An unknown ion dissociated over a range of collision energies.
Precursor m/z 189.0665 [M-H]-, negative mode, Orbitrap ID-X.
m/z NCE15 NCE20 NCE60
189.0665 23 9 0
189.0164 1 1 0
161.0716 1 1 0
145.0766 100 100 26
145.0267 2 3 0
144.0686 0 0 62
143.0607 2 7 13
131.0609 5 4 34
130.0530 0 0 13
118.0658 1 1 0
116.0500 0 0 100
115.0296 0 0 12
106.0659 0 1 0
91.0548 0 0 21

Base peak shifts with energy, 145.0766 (C9H9N2-) first, then 116.0500 (C8H6N-) at the top of the ramp.
1. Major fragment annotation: 145.0766 C9H9N2-, 144.0686 C9H8N2-, 143.0607 C9H7N2-, 131.0609 C8H7N2-, 130.0530 C8H6N2-, 116.0500 C8H6N-, 115.0296 C7H3N2-
2. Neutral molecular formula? C10H10N2O2
3. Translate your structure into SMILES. OC(=O)Cn1cnc2cc(C)ccc21
